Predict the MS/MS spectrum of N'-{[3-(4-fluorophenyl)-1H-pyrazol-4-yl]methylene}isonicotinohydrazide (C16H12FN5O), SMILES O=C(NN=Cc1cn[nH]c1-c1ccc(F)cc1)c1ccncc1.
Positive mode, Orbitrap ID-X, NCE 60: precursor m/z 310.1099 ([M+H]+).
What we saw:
m/z Abund assignment
78.0335 35 C5H4N+
79.0413 35
80.0491 100 C5H6N+
93.0444 14 C5H5N2+
95.0600 9 C5H7N2+
96.0441 6
105.0444 26 C6H5N2+
106.0284 19 C6H4NO+
120.0553 7 C6H6N3+
121.0393 64 C6H5N2O+
123.0550 22 C6H7N2O+
133.0446 38
134.0398 12
160.0557 6
163.0665 17 C9H8FN2+
188.0618 6 C10H7FN3+
